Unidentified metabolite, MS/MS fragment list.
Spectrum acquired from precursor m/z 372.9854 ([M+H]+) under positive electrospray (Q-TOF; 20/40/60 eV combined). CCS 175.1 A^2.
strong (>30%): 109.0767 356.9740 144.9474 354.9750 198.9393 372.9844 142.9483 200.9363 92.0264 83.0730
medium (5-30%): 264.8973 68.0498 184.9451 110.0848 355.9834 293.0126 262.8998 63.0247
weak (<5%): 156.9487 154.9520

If [M+H]+ is correct, the neutral compound is 372.9854 - 1.0073 = 371.9781 Da.
Allowing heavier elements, C13H13BrN2O4S fits at +0.5 ppm (RDBE 8).
Candidate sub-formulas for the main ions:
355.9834 C13H13BrN2O3S+, loss of HO
354.9750 C13H12BrN2O3S+, loss of water (H2O)
262.8998 C7H4BrO4S+, loss of C6H10N2
198.9393 C7H4BrO2+, loss of C6H10N2O2S
110.0848 C6H10N2+, loss of C7H4BrO4S
109.0767 C6H9N2+, loss of C7H5BrO4S
92.0264 C6H4O+, loss of C7H10BrN2O3S
83.0730 C5H9N+, loss of C8H5BrNO4S
68.0498 C4H6N+, loss of C9H8BrNO4S
Matched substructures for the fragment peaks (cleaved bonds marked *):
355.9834 *C(=O)c1ccc(S(=O)(=O)N2CCC(C#N)CC2)cc1Br
354.9750 *C(=O)c1ccc(S(=O)(=O)N2CCC(C#N)CC2)cc1Br
262.8998 *S(=O)(=O)c1ccc(C(=O)O)c(Br)c1
198.9393 *c1ccc(C(=O)O)c(Br)c1
Best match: 2-bromo-4-[(4-cyanopiperidin-1-yl)sulfonyl]benzoic acid (C13H13BrN2O4S), SMILES N#CC1CCN(S(=O)(=O)c2ccc(C(=O)O)c(Br)c2)CC1
